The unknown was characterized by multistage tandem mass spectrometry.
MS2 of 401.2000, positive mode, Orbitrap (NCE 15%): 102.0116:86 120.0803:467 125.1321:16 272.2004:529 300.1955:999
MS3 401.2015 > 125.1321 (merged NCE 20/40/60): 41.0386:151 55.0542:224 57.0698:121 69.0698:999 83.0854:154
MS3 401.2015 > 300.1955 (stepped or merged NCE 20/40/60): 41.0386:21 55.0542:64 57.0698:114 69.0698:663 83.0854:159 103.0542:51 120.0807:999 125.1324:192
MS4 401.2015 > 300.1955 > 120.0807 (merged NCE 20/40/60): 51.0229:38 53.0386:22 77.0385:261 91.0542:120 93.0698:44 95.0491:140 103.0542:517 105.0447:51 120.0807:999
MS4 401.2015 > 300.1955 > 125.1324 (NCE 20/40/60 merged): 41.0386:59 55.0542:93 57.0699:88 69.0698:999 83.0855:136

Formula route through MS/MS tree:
C21H29N4O2S+ -(C12H12N4O2S)-> C9H17+
C21H29N4O2S+ -(C2H3N3S)-> C19H26NO2+ -(C11H16O2)-> C8H10N+
C21H29N4O2S+ -(C2H3N3S)-> C19H26NO2+ -(C10H9NO2)-> C9H17+
ADDUCT	[M+H]+
FORMULA	C21H28N4O2S
SMILES	CC(C)C1CCC(C(=O)NC(Cc2ccccc2)C(=O)Nc2nncs2)CC1
